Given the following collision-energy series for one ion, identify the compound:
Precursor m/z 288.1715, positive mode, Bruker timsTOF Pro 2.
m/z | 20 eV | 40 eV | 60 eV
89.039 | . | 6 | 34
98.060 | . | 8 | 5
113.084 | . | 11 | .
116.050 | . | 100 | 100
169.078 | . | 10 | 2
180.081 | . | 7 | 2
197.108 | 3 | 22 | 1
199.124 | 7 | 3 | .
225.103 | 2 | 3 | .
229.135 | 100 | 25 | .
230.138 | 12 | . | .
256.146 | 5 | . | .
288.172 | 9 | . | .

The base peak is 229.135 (C14H17N2O+) when the collision energy is low and 116.050 (C8H6N+) when it is high.
{"adduct": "[M+H]+", "formula": "C16H21N3O2", "smiles": "CNC(=O)C1(COC)CCCN1Cc1ccccc1C#N"}
